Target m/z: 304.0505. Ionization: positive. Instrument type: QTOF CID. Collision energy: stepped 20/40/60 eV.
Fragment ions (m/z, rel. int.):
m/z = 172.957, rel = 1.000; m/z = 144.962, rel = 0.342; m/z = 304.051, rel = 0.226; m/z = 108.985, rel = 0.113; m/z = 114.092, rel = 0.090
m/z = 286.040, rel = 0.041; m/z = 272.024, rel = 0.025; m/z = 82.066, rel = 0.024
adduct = [M+H]+
formula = C13H15Cl2NO3
smiles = C1(CO)CC(OC)CN1C(=O)c1ccc(Cl)cc1Cl
